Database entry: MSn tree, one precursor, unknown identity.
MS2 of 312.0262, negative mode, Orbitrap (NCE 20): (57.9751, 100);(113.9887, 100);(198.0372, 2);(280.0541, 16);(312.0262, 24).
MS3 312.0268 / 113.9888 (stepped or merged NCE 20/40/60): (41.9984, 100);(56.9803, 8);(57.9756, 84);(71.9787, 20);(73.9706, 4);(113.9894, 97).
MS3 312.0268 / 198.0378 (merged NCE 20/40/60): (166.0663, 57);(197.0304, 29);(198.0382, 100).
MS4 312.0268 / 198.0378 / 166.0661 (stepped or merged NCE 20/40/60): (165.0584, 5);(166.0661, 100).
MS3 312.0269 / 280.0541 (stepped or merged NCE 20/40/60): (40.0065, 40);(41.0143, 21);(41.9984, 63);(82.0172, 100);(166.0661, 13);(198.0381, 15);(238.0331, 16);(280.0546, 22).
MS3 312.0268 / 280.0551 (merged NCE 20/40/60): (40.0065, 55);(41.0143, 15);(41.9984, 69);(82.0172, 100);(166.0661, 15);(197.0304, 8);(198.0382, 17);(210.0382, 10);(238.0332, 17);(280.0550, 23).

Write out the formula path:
C15H10N3OS2-, minus C12H8NS gives C3H2N2OS-
C15H10N3OS2-, minus C3H2N2OS gives C12H8NS-, minus S gives C12H8N-
C15H10N3OS2-, minus S gives C15H10N3OS-
C15H10N3OS2-, minus S gives C15H10N3OS-
What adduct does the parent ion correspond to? [M-H]-. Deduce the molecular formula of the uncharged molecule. C15H11N3OS2. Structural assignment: S=c1[nH]nc(CN2c3ccccc3Sc3ccccc32)o1. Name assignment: 5-(10H-phenothiazin-10-ylmethyl)-1,3,4-oxadiazole-2(3H)-thione.
